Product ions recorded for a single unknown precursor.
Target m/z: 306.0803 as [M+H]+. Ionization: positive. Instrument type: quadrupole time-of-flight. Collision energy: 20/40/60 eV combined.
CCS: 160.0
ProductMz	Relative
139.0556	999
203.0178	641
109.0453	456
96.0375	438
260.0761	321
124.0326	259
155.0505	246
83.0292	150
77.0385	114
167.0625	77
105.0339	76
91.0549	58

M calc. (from [M+H]+): 306.0803 - 1.0073 = 305.0730 Da
Formula: C12H16FNO5S, -1.0 ppm, RDBE 5 (one of 53 candidates at 10 ppm).
Fragment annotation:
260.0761 C11H15FNO3S+, loss of formic acid (or H2O + CO) (CH2O2)
203.0178 C8H8FO3S+, loss of C4H9NO2
139.0556 C8H8FO+, loss of C4H9NO4S
124.0326 C7H5FO+, loss of C5H12NO4S
109.0453 C7H6F+, loss of C5H11NO5S; fluorobenzyl
96.0375 C6H5F+, loss of C6H12NO5S
77.0385 C6H5+, loss of C6H12FNO5S; phenyl
Pieces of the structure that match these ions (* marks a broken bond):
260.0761 *C(C)N(C)S(=O)(=O)c1ccc(OC)c(F)c1C
203.0178 *S(=O)(=O)c1ccc(OC)c(F)c1C
139.0556 *c1ccc(OC)c(F)c1C
109.0453 *c1ccc(*)c(F)c1C
Structure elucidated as COc1ccc(S(=O)(=O)N(C)C(C)C(=O)O)c(C)c1F; its formula is C12H16FNO5S.
